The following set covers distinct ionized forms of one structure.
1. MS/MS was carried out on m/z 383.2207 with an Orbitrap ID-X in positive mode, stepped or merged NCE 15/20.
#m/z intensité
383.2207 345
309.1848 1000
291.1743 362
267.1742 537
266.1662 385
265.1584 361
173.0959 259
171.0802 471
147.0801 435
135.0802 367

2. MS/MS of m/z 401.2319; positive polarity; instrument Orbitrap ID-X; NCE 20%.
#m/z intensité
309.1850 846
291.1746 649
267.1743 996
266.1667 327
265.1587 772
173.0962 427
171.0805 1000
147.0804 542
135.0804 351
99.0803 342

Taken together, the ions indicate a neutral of 400.2240 from 383.2207 as [M+H-H2O]+; 400.2246 from 401.2319 as [M+H]+.
FORMULA: C24H32O5
FRAGMENTS: from the [M+H-H2O]+ precursor, 309.1848 C21H25O2+, 267.1742 C19H23O+, 266.1662 C19H22O+, 171.0802 C12H11O+, 147.0801 C10H11O+
CLASS: Pregnane steroids
SMILES: CCC(=O)OC1(C(C)=O)CCC2C3CCC4=CC(=O)C=CC4(C)C3C(O)CC21C
NAME: deprodone propionate
